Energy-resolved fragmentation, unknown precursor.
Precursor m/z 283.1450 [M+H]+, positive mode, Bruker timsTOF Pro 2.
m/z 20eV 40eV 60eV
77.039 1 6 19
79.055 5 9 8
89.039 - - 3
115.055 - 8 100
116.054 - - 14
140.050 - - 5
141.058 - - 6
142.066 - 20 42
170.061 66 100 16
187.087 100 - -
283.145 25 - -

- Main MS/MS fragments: 187.087 C11H11N2O+; 170.061 C11H8NO+; 142.066 C10H8N+; 77.039 C6H5+
- What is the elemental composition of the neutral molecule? C17H18N2O2
- Structure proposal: Cc1ccc2cccc(C(=O)NC3C=CC(CO)C3)c2n1
- What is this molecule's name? N-[(1S,4R)-4-(hydroxymethyl)cyclopent-2-en-1-yl]-2-methylquinoline-8-carboxamide
